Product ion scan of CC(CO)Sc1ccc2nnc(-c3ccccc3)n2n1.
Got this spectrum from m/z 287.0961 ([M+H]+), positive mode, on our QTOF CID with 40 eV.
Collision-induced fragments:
# Ion m/z,Abundance
198.0669,100
197.0830,43
170.0719,59
168.0680,3
143.0737,2
119.0607,18
115.0541,3
104.0499,13
92.0498,3
80.0135,6
77.0391,3
73.0111,8
Collision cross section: 162.2
